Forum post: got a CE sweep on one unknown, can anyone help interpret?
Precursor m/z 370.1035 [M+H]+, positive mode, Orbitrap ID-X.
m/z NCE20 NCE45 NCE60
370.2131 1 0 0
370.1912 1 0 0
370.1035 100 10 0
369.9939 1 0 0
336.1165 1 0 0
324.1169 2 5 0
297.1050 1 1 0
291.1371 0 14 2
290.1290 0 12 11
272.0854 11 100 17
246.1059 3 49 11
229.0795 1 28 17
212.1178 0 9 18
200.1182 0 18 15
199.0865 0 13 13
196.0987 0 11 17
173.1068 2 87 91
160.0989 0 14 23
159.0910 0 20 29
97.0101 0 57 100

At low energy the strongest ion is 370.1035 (C19H20N3OS2+), but at high energy 97.0101 (C5H5S+) outgrows it.
Q: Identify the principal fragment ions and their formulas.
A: 272.0854 C14H14N3OS+, 246.1059 C13H16N3S+, 229.0795 C13H13N2S+, 212.1178 C13H14N3+, 200.1182 C12H14N3+, 196.0987 C13H12N2+, 97.0101 C5H5S+
Q: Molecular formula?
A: C19H19N3OS2
Q: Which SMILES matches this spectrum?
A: Cc1cccc(-n2nc3c(c2NC(=O)Cc2cccs2)CSC3)c1C
